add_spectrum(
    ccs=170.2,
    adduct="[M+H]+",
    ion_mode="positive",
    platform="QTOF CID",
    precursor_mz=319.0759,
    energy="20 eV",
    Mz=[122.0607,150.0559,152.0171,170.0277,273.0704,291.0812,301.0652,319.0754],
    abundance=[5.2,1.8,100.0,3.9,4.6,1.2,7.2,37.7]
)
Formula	C15H14N2O4S
Name	2-[3-(2-cyclopropyl-1,3-thiazole-4-amido)phenoxy]acetic acid
Smiles	O=C(O)COc1cccc(NC(=O)c2csc(C3CC3)n2)c1
